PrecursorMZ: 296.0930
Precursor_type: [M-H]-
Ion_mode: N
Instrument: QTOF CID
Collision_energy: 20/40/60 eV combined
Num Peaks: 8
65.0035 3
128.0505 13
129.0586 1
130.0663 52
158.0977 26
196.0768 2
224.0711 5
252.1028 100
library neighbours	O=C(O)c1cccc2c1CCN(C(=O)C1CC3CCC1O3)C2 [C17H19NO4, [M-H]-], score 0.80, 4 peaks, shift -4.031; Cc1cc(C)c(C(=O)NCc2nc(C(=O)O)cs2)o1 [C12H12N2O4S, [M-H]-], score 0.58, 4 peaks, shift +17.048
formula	C17H15NO4
fragments	252.1028 C16H14NO2-, 224.0711 C14H10NO2-, 158.0977 C11H12N-, 130.0663 C9H8N-, 128.0505 C9H6N-
smiles	O=C(O)c1coc(C(=O)N2CC3(CCC3)c3ccccc32)c1
